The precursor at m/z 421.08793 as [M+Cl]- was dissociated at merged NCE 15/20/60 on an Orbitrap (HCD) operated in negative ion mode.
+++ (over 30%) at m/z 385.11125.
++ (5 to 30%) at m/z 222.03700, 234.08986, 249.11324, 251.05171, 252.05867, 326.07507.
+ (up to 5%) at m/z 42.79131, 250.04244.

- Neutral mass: 386.1201
- Candidate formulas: C10H18F3N8O3P (-1.6 ppm), C16H25F3O3S2 (-3.1 ppm), C14H25ClF5O2P (-4.0 ppm), C22H18N4OS (-4.2 ppm), C25H14N4O (+4.6 ppm); 75 CHNOPSFCl formulas within 5 ppm
- From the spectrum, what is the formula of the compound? C22H18N4OS
- For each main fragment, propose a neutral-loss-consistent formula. 385.11125 C22H17N4OS-; 326.07507 C20H12N3S-
- Into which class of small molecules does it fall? Organosulfur compounds > Thioethers > Aryl thioethers
- Moieties: amide; benzene ring; pyridine; pyrazole
- Identify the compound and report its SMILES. CNC(=O)c1ccccc1Sc1ccc2c(C=Cc3ccccn3)n[nH]c2c1
- Identified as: Axitinib
